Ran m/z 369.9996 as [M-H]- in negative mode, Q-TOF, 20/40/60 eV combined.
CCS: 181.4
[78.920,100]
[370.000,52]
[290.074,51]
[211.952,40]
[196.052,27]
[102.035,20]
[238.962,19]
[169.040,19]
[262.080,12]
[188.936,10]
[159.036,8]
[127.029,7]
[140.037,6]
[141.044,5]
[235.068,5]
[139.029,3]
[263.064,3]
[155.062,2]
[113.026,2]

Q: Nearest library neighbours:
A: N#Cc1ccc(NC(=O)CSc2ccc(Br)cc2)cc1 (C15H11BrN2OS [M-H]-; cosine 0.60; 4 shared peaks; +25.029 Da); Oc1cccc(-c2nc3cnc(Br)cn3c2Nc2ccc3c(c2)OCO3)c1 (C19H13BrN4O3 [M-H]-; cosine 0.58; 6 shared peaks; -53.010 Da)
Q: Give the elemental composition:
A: C17H11BrFN3O
Q: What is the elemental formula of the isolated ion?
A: C17H10BrFN3O-
Q: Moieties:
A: aniline nitrogen; nitrile; benzene ring; aryl fluoride; aryl bromide
Q: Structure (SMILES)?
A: c1cc(NCc2ncc(-c3ccc(C#N)cc3)o2)cc(Br)c1F
Q: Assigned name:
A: 4-(2-{[(3-bromo-4-fluorophenyl)amino]methyl}-1,3-oxazol-5-yl)benzonitrile
